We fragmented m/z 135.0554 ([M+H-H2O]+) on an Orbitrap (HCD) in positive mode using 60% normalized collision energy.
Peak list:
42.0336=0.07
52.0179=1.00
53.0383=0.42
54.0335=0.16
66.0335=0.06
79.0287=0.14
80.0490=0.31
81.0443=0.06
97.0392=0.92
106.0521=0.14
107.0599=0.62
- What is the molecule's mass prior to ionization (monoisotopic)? 152.0586
- The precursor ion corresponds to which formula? C7H7N2O+
- Assign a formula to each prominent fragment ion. 107.0599 C6H7N2+; 106.0521 C6H6N2+; 81.0443 C4H5N2+; 79.0287 C4H3N2+
- Can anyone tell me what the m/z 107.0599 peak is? C6H7N2+
- What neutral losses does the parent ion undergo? CO (carbon monoxide) to 107.0599
- Based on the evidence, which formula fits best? C7H8N2O2
- Unsaturation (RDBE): 5
- What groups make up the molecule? carboxylic acid
- Molecular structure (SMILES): O=C(O)CCc1cnccn1
- Compound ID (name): 3-(Pyrazin-2-yl)propanoic acid
